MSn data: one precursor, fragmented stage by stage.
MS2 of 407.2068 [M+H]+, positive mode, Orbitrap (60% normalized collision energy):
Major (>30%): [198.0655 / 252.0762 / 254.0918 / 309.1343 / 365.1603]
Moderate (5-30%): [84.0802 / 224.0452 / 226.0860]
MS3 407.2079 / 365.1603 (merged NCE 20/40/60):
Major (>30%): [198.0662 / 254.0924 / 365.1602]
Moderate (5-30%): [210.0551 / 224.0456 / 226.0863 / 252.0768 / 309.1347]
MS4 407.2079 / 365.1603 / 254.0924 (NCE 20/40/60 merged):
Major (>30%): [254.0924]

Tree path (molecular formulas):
C23H27N4O3+, minus C3H6 gives C20H21N4O3+, minus C6H9NO gives C14H12N3O2+
Q: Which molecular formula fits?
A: C23H26N4O3
Q: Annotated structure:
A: CC(C)n1ncc2c(C(=O)N3CCC(C)C3)cc(-c3ccc4c(c3)OCCO4)nc21
